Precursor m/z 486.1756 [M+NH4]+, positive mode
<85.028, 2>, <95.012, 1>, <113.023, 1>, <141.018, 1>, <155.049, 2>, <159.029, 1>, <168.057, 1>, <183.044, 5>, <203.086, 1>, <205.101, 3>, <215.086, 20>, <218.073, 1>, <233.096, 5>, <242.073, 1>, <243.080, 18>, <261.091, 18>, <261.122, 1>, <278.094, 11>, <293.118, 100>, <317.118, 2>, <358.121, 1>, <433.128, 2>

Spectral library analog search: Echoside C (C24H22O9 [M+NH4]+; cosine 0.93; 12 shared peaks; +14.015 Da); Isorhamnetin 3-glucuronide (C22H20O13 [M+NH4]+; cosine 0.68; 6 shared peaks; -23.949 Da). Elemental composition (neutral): C25H24O9. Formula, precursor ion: C25H28NO9+. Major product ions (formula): 293.118 C19H17O3+, 278.094 C18H14O3+, 261.091 C18H13O2+, 243.080 C18H11O+, 233.096 C17H13O+, 215.086 C17H11+, 183.044 C12H7O2+. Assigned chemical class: Terphenyls. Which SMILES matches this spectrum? C1(C(=O)O)OC(Oc2cc(-c3ccccc3)c(OC)c(O)c2-c2ccccc2)C(O)C(O)C1O. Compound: Echoside B. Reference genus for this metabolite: Streptomyces. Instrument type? Orbitrap ID-X. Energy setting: merged NCE 15/20/60.
